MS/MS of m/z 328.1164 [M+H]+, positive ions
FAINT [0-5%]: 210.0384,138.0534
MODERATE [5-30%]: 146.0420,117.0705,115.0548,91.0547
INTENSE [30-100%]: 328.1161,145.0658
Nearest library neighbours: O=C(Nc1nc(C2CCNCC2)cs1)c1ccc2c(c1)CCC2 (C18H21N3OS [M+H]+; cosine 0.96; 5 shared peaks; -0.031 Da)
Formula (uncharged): C16H16F3NO3
Key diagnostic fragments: 91.0547 = benzyl/tropylium
Assigned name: 1-(2,3-dihydro-1H-indene-5-carbonyl)-3-(trifluoromethyl)pyrrolidine-3-carboxylic acid
Annotated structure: O=C(c1ccc2c(c1)CCC2)N1CCC(C(=O)O)(C(F)(F)F)C1
Instrument: Bruker timsTOF Pro 2
CE: 20/40/60 eV combined
CCS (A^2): 171.6
